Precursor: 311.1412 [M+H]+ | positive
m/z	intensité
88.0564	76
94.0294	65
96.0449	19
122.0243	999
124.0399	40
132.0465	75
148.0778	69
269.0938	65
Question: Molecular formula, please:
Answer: C15H19FN2O4
Question: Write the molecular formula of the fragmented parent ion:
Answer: C15H20FN2O4+
Question: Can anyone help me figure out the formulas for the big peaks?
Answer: 148.0778 C6H11FNO2+, 132.0465 C5H7FNO2+, 88.0564 C4H7FN+
Question: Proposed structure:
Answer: CC(C)Oc1ccc(C(=O)N2CC(F)CC2CC(=O)O)cn1
Question: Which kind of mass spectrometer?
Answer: Bruker timsTOF Pro 2
Question: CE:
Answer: 40 eV
Question: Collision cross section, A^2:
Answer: 175.6
